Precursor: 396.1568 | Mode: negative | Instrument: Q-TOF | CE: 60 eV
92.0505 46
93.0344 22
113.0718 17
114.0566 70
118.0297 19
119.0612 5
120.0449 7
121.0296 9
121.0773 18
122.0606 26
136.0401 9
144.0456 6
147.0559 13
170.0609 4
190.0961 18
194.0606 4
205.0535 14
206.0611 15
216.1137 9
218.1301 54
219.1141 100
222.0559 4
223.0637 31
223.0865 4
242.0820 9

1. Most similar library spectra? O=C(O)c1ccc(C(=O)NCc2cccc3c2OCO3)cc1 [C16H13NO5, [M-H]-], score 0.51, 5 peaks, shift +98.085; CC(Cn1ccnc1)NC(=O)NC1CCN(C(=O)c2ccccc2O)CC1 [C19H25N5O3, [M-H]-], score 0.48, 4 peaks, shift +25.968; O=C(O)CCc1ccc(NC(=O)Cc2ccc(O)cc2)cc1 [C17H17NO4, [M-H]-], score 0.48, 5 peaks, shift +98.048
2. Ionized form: [M-H]-
3. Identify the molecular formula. C21H23N3O5
4. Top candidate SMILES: NC(=O)COc1cccc(CNC(=O)C2CCCN2C(=O)c2ccccc2O)c1
5. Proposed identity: N-{[3-(carbamoylmethoxy)phenyl]methyl}-1-(2-hydroxybenzoyl)pyrrolidine-2-carboxamide
